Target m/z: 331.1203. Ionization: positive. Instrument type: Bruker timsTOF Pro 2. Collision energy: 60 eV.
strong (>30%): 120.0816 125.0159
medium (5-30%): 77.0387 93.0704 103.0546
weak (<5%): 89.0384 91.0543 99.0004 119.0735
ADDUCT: [M+H]+
FORMULA: C18H19ClN2O2
RDBE: 10
GROUPS: amide; benzene ring; aryl chloride
SMILES: CC(=O)NC(Cc1ccccc1)C(=O)NCc1ccc(Cl)cc1
